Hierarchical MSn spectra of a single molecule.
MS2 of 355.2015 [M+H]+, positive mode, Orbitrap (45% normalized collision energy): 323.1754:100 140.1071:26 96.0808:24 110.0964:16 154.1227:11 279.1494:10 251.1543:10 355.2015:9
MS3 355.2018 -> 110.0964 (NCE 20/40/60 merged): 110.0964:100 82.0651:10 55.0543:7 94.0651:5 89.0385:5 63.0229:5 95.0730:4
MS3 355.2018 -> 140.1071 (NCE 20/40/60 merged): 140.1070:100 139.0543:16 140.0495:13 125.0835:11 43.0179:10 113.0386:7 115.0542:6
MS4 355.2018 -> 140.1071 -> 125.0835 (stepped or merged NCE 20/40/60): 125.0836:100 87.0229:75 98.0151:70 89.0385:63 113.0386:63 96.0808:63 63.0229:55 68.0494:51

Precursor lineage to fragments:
C21H27N2O3+ -(C14H15NO3)-> C7H12N+
C21H27N2O3+ -(C13H13NO2)-> C8H14NO+ -(CH3)-> C7H11NO+
What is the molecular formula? C21H26N2O3
Structure, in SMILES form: COC(=O)C1=C2Nc3ccccc3C23CCN2CCCC(C(C)O)(C1)C23
Assigned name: Minovincinine
Producer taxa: Vinca minor, Catharanthus trichophyllus, Amsonia elliptica, Vinca erecta, among others
